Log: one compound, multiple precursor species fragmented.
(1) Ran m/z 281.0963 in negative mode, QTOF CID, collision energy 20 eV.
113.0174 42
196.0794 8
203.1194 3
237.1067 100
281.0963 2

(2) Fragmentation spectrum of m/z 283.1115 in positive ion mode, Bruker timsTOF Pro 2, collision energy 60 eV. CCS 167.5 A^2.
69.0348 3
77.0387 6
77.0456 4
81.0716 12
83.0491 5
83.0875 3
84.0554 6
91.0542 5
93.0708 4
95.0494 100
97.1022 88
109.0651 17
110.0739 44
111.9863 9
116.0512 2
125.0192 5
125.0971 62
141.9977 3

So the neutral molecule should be 282.1036 from 281.0963 as [M-H]-; 282.1042 from 283.1115 as [M+H]+.
formula	C13H18N2O3S
fragments	from the [M-H]- precursor, 237.1067 C12H17N2OS-, 113.0174 C4H5N2S-
smiles	CC1(C)C(C(=O)NCc2nc(C(=O)O)cs2)C1(C)C
